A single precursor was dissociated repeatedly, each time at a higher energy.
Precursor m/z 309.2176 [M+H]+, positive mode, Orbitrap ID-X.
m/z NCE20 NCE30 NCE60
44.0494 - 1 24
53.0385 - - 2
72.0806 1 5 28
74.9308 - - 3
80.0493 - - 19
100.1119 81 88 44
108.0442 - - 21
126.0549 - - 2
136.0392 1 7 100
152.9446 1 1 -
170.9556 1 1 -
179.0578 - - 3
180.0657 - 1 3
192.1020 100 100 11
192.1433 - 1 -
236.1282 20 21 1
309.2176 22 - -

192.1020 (C11H14NO2+) is most intense at low collision energy but is overtaken by 136.0392 (C7H6NO2+) at high collision energy.
- Assigned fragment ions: 236.1282 C13H18NO3+; 192.1020 C11H14NO2+; 136.0392 C7H6NO2+; 108.0442 C6H6NO+; 100.1119 C6H14N+; 80.0493 C5H6N+; 72.0806 C4H10N+; 44.0494 C2H6N+
- Formula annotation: C17H28N2O3
- What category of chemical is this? Benzenoids > Benzene and substituted derivatives > Benzoic acids and derivatives
- Best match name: Oxybuprocaine
- SMILES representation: CCCCOc1cc(C(=O)OCCN(CC)CC)ccc1N
